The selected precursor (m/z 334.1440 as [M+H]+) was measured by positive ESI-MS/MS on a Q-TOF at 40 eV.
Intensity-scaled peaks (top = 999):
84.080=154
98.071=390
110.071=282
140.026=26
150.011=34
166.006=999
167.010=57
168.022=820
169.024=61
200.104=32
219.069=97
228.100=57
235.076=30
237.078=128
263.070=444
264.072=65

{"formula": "C16H20ClN5O", "smiles": "Cc1nnc(CNc2ccc(Cl)cc2C(=O)N2CCCC2)n1C"}
